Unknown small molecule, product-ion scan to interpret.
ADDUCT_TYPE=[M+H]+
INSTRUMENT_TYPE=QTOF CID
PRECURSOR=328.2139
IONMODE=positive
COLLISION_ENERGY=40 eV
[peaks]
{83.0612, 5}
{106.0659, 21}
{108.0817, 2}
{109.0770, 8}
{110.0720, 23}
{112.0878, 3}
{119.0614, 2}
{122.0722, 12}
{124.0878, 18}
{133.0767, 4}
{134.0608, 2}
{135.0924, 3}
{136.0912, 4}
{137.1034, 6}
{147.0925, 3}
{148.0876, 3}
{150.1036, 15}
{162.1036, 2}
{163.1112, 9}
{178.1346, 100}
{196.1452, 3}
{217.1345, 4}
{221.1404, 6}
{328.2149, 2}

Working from [M+H]+: M = 328.2139 - 1.0073 = 327.2066 Da.
The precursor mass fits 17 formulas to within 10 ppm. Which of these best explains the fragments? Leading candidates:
C15H26FN5O2 -1.3 ppm, 97%
C18H25N5O +2.2 ppm, 96%
C16H30N3O2P -2.9 ppm, 92%
C15H29N5OS -8.1 ppm, 96%
Tied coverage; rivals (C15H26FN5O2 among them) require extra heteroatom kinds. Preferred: C18H25N5O, +2.2 ppm, RDBE 9.
Observed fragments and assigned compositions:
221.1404 C11H17N4O+, loss of C7H9N
178.1346 C10H16N3+, loss of C8H10N2O
150.1036 C8H12N3+, loss of C10H14N2O
124.0878 C6H10N3+, loss of C12H16N2O
122.0722 C6H8N3+, loss of C12H18N2O
110.0720 C5H8N3+, loss of C13H18N2O
109.0770 C6H9N2+, loss of C12H17N3O
106.0659 C7H8N+, loss of C11H18N4O
83.0612 C4H7N2+, loss of C14H19N3O
Interpreted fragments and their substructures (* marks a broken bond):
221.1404 *C(=O)NC1CCCN(c2cc(C)nn2C)C1
178.1346 *C1CCCN(c2cc(C)nn2C)C1
110.0720 *N(*)c1cc(C)nn1C
106.0659 *c1ccc(C)c(C)n1
Final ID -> Cc1cc(N2CCCC(NC(=O)c3ccc(C)c(C)n3)C2)n(C)n1 | C18H25N5O
